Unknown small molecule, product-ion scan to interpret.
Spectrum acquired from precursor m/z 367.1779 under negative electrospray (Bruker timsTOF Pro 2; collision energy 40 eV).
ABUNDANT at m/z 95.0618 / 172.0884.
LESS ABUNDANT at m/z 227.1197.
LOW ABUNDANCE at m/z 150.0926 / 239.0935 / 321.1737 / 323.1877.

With [M-H]- as the ion type, we get M = 367.1779 + 1.0073 = 368.1852.
Filtering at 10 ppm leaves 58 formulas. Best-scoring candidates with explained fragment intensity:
C20H24N4O3 +0.9 ppm, 100%
C18H29N2O4P -3.6 ppm, 100%
C14H25N8O2P +3.7 ppm, 100%
C13H21FN10O2 +5.1 ppm, 100%
Equal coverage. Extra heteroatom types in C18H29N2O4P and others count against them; C20H24N4O3 stands (+0.9 ppm, RDBE 11).
The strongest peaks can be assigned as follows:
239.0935 C13H11N4O-, loss of C7H12O2
227.1197 C14H15N2O-, loss of C6H8N2O2
172.0884 C10H10N3-, loss of C10H13NO3
95.0618 C5H7N2-, loss of C15H16N2O3
With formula C20H24N4O3, the structure that explains the spectrum is Cc1cc(C)n(-c2ccc(C(=O)N3C(C(=O)O)CC4CCCCC43)cn2)n1.
Stereo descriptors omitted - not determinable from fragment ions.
